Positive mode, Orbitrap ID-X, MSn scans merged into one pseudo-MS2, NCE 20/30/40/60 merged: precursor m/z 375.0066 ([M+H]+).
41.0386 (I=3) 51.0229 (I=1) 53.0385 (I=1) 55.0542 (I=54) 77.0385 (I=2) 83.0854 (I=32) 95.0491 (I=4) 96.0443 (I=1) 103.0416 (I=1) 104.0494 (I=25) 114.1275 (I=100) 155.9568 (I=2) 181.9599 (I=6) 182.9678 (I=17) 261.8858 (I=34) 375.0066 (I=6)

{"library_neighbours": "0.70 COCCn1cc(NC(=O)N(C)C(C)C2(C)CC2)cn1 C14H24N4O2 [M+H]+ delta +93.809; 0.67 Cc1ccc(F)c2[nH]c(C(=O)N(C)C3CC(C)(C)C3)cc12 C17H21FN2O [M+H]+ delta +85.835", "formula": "C14H20Br2N2", "precursor_ion": "C14H21Br2N2+", "smiles": "C1(N(C)Cc2cc(Br)cc(Br)c2N)CCCCC1", "name": "bromhexine"}
